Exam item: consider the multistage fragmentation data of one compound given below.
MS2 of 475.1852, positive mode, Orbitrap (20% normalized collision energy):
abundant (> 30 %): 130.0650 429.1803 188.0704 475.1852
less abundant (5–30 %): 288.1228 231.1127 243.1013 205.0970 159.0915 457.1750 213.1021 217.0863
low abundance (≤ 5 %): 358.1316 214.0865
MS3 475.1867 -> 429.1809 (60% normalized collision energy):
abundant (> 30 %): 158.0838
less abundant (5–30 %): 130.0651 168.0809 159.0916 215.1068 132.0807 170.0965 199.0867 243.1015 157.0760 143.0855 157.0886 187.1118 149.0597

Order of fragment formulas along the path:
C27H27N2O6+ -(CH2O2)-> C26H25N2O4+
{"adduct": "[M+H]+", "formula": "C27H26N2O6", "class": "Organic acids and derivatives / Carboxylic acids and derivatives", "smiles": "CC(Oc1ccc2c3c(c(=O)oc2c1)CCCC3)C(=O)NC(Cc1c[nH]c2ccccc12)C(=O)O"}
